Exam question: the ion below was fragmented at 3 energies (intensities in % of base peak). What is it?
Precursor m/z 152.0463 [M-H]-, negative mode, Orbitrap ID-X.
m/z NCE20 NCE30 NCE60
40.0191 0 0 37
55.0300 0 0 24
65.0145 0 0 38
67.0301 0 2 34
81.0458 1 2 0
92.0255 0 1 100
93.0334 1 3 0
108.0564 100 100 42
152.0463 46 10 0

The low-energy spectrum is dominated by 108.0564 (C5H6N3-), the high-energy spectrum by 92.0255 (C4H2N3-).
1. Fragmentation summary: 108.0564 C5H6N3-; 92.0255 C4H2N3-
2. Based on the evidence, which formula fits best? C6H7N3O2
3. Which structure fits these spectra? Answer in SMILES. CNc1cnc(C(=O)O)cn1
4. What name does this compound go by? 5-(methylamino)pyrazine-2-carboxylic acid
